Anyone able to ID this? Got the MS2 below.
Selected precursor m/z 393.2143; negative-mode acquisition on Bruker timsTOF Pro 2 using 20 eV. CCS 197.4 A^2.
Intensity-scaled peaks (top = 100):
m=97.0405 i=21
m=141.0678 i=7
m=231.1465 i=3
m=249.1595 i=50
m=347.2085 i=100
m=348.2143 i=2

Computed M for [M+HCOO]-: 393.2143 - 44.9982 = 348.2161
Elemental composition C18H28N4O3 (-0.1 ppm, RDBE 7), picked from 20 formulas within 10 ppm.
Peak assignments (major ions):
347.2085 C18H27N4O3-, loss of formic acid from the adduct (CH2O2)
249.1595 C14H21N2O2-, loss of C5H8N2O3
141.0678 C6H9N2O2-, loss of C13H20N2O3
97.0405 C4H5N2O-, loss of C15H24N2O4
The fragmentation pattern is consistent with Cn1cc(OC2CN(CC(=O)NCCC3=CCCCC3)CC2O)cn1, formula C18H28N4O3.
